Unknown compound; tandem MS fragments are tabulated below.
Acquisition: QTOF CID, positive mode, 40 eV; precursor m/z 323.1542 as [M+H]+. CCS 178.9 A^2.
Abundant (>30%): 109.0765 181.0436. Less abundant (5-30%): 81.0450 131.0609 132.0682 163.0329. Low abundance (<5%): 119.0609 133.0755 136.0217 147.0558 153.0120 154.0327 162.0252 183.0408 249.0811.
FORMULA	C15H22N4O2S
SMILES	CC(C)(C)S(=O)(=O)c1ccc(NCCCn2cccn2)cn1
